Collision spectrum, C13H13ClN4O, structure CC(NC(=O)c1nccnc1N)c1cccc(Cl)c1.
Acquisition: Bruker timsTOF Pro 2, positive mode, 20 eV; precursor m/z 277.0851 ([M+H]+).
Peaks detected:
strong (>30%): 122.0356 [C5H4N3O+] 139.0314 [C8H8Cl+] 139.0620 [C5H7N4O+] 277.0857 [C13H14ClN4O+]
medium (5-30%): 94.0405 [C4H4N3+]
weak (<5%): 96.0561 [C4H6N3+] 103.0549 [C8H7+] 140.0570
